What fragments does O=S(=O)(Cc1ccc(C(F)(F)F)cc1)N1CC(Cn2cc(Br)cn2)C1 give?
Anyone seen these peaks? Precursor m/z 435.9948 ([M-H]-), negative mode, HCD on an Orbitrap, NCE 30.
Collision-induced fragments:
<mzs>435.9944 291.9392 223.0035 186.0525 159.0418 144.9398 78.9182 64.9696 63.9618</mzs>
<intensities>7 2 14 7 100 19 2 5 26</intensities>
<label>"C15H14BrF3N3O2S-" "" "" "" "" "" "Br-" "HO2S-" "O2S-"</label>
